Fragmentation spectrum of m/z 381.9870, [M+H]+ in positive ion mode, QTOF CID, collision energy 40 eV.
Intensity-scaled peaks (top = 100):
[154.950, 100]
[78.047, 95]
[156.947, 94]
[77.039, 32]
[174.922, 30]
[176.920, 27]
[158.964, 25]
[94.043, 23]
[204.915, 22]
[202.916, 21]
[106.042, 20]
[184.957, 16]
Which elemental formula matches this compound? C14H12BrN3O3S
Top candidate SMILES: COc1ccc(Br)cc1S(=O)(=O)n1nnc2cc(C)ccc21
